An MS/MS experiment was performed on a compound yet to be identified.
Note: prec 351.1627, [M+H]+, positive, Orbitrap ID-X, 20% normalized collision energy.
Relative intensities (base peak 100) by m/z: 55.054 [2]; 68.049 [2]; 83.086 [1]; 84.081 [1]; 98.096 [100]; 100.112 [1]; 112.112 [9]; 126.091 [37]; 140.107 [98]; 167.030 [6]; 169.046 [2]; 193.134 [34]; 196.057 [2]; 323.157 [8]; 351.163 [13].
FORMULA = C17H20F2N4O2
SMILES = CC1CCCCN1C(=O)Cn1cc(COc2cc(F)cc(F)c2)nn1
